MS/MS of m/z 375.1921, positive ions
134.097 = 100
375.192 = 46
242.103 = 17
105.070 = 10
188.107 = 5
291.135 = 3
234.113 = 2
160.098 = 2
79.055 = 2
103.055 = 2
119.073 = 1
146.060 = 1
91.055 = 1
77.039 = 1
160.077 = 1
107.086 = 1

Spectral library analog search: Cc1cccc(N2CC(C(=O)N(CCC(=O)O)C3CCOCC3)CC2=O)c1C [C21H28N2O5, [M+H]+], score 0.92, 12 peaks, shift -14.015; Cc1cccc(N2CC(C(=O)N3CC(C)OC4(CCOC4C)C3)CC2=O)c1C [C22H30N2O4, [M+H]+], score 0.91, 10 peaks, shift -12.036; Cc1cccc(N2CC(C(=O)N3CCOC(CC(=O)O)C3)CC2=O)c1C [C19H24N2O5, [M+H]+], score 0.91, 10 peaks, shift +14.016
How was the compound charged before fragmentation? [M+H]+
Formula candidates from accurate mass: C20H32ClFOS (+0.5 ppm), C26H24F2 (+0.6 ppm), C20H26N2O5 (+1.7 ppm), C20H29ClF2O2 (+6.4 ppm), C15H32F2N2O2S2 (-6.7 ppm); 75 CHNOPSFCl formulas within 10 ppm
What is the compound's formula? C20H26N2O5
Moieties: carboxylic acid; amide; lactam; benzene ring
In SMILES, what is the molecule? Cc1cccc(N2CC(C(=O)N(CC(=O)O)C3CCOCC3)CC2=O)c1C
Instrument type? Bruker timsTOF Pro 2
Energy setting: 20/40/60 eV combined
Collision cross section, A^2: 191.2
